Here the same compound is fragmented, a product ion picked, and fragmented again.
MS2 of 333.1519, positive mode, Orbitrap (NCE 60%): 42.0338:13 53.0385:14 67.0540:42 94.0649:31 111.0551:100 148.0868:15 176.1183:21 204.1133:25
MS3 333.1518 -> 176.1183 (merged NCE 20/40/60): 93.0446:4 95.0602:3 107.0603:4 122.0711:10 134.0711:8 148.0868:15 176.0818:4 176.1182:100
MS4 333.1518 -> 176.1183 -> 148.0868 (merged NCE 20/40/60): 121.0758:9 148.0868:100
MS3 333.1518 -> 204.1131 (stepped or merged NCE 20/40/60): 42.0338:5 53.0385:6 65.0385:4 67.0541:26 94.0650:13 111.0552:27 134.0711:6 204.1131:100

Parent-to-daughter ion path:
C17H19F2N4O+ -(C7H5F2NO)-> C10H14N3+ -(C2H4)-> C8H10N3+
C17H19F2N4O+ -(C6H5F2N)-> C11H14N3O+
Determine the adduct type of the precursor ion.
[M+H]+
Identify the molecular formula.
C17H18F2N4O
Elucidated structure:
c1(C)ccc(N2CCCC(C(=O)Nc3ccc(F)cc3F)C2)nn1
Which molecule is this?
N-(2,4-difluorophenyl)-1-(6-methylpyridazin-3-yl)piperidine-3-carboxamide
